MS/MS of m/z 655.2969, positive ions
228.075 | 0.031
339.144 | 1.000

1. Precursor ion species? [2M+Na]+
2. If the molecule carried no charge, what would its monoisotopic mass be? 316.1535
3. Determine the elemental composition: C16H20N4O3
4. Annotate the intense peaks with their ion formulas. 339.144 C16H20N4NaO3+, 228.075 C10H11N3NaO2+
5. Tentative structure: c1cccc2c1n(CC(=O)NC1CCCCNC1=O)c(=O)n2C
6. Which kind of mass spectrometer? Bruker timsTOF Pro 2
7. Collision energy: 60 eV
8. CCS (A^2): 245.4
